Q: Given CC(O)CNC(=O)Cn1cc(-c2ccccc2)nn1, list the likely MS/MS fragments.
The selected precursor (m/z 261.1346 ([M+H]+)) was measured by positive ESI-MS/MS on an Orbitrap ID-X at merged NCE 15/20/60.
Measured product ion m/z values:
Medium: m/z 41.0384 [C3H5+]; 42.0337 [C2H4N+]; 60.0441 [C2H6NO+]; 91.0538; 103.0538; 104.0491; 130.0647; 132.0804; 187.1226; 215.1176
Large: m/z 58.0649 [C3H8N+]; 261.1343 [C13H17N4O2+]
